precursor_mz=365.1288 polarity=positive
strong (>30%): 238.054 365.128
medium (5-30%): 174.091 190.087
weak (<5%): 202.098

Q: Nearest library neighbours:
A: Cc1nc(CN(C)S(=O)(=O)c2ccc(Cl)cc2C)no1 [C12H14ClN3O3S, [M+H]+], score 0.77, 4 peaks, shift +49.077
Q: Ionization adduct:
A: [M+H]+
Q: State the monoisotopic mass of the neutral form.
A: 364.1205
Q: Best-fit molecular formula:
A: C16H20N4O4S
Q: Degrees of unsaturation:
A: 9
Q: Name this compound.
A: 4,4-dimethyl-2-oxo-N-[5-(propan-2-yl)-1,3,4-oxadiazol-2-yl]-1,2,3,4-tetrahydroquinoline-6-sulfonamide
Q: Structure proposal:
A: CC(C)c1nnc(NS(=O)(=O)c2ccc3c(c2)C(C)(C)CC(=O)N3)o1
Q: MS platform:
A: Bruker timsTOF Pro 2
Q: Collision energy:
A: 20 eV
Q: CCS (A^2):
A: 192.4
